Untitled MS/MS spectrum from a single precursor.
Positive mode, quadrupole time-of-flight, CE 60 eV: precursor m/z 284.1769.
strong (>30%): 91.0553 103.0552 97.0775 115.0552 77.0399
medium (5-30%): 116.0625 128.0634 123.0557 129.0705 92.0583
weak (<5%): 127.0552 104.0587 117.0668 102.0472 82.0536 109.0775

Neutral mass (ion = [M+H]+): 284.1769 - 1.0073 = 283.1696 Da.
Mass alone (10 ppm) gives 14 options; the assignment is C17H21N3O, error +4.1 ppm, RDBE 9.
Annotated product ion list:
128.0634 C10H8+, loss of C7H14N3O
116.0625 C9H8+, loss of C8H14N3O
115.0552 C9H7+, loss of C8H15N3O
103.0552 C8H7+, loss of C9H15N3O
97.0775 C5H9N2+, loss of C12H13NO
91.0553 C7H7+, loss of C10H15N3O
77.0399 C6H5+, loss of C11H17N3O; phenyl
Rough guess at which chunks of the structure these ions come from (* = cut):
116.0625 *C1(c2ccccc2)CC1
115.0552 *C1(c2ccccc2)CC1
97.0775 *c1c(C)cnn1C
77.0399 *c1ccccc1
This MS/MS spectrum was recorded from Cc1cnn(C)c1C(=O)N(C)CC1(c2ccccc2)CC1, which has the formula C17H21N3O.
